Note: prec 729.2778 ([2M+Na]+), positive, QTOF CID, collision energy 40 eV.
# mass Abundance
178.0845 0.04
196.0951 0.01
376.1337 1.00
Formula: C18H21F2NO4
Fragments: 178.0845 C8H13NNaO2+
Rdbe: 8
Smiles: c1(F)cccc(F)c1C1CC1C(=O)N(CCC(=O)O)CC1CCCO1
